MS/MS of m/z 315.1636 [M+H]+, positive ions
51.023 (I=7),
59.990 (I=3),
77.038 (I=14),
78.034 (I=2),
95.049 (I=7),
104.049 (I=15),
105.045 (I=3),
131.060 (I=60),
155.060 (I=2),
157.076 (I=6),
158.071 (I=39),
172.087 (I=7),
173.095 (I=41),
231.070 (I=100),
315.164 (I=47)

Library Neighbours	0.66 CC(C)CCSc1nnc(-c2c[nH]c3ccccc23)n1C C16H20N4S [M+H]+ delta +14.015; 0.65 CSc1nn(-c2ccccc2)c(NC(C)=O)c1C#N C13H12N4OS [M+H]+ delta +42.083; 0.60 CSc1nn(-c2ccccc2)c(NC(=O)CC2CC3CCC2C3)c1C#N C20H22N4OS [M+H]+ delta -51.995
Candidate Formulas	C17H22N4S (-0.6 ppm), C15H24FN2O2P (+1.2 ppm), C14H23FN4OS (-4.3 ppm); 16 CHNOPSFCl formulas within 5 ppm
Formula	C17H22N4S
Diagnostic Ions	77.038 = phenyl
Groups	thioether; benzene ring; indole
Smiles	CCCCCCSc1nnc2c(n1)[nH]c1ccc(CC)cc12
Name	8-ethyl-3-(hexylsulfanyl)-5H-[1,2,4]triazino[5,6-b]indole
Instrument	Orbitrap ID-X, MSn scans merged into one pseudo-MS2
Collision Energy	NCE 20/40/45/60 merged
